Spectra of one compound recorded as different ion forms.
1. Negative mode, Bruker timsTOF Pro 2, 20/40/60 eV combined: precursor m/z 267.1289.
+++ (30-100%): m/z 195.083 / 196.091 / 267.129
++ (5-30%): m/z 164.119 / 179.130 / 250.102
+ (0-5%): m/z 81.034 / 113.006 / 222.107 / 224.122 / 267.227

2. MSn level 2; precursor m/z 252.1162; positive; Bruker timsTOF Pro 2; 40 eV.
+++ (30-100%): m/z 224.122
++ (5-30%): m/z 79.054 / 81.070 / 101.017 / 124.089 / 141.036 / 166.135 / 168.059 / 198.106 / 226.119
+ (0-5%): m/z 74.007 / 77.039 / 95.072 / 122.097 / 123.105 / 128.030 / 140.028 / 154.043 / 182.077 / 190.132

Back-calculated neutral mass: 268.1362 from 267.1289 as [M-H]-, 268.1355 from 252.1162 as [M+H-NH3]+.
Composition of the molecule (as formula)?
C12H20N4OS
Assign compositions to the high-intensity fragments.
from the [M+H-NH3]+ precursor, 224.122 C11H18N3S+, 198.106 C9H16N3S+, 168.059 C7H10N3S+, 166.135 C9H16N3+, 81.070 C6H9+
Candidate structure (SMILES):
CC(Sc1nc(CCC2CCCC2)n[nH]1)C(N)=O
